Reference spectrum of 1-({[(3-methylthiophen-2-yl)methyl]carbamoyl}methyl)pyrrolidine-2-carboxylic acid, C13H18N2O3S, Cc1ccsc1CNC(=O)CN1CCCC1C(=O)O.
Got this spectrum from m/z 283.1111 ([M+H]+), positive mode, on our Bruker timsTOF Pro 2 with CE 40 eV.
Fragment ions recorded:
DOMINANT: 111.027. INTERMEDIATE: 100.076 128.071. MINOR: 77.039.
CCS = 168.4
